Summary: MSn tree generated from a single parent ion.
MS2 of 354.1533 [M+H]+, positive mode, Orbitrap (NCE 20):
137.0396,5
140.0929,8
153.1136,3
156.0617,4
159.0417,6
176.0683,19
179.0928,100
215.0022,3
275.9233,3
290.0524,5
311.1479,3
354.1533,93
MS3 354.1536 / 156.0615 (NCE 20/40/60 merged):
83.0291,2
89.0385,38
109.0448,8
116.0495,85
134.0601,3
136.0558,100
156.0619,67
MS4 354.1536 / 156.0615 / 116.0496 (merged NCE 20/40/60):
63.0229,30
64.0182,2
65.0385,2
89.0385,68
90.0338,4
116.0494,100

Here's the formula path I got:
C16H19F3N5O+, minus C8H11FN4O gives C8H8F2N+, minus F2H2 gives C8H6N+
What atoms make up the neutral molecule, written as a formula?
C16H18F3N5O
Propose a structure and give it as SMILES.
CN1CCn2nc(NC(=O)NCc3ccccc3C(F)(F)F)cc2C1
